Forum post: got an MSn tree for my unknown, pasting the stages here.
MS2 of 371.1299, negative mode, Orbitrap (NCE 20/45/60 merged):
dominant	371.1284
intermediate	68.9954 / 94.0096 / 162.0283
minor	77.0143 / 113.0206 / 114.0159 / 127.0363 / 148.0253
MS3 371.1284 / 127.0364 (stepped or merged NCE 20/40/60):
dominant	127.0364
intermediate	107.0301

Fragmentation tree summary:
C17H16F5N4-, minus C10H11F3N4 gives C7H5F2-
Anyone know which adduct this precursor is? [M-H]-
Determine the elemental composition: C17H17F5N4
Which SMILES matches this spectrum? Fc1ccc(CN2CCC(Nc3ccc(C(F)(F)F)nn3)CC2)cc1F
